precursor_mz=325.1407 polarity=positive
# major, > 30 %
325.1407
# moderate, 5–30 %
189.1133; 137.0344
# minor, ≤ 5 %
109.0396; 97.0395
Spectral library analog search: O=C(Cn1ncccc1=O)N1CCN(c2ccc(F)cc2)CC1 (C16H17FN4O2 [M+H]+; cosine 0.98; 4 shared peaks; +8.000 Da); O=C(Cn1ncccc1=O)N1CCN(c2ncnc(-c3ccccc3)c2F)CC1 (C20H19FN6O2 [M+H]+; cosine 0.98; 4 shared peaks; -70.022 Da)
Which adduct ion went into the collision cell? [M+H]+
What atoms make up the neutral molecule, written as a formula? C16H16N6O2
For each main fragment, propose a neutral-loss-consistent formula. 189.1133 C10H13N4+, 137.0344 C6H5N2O2+
Inferred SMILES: Cn1cc(-c2cc(CNC(=O)Cn3ncccc3=O)ccn2)cn1
Instrument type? Orbitrap ID-X
Energy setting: NCE 20%
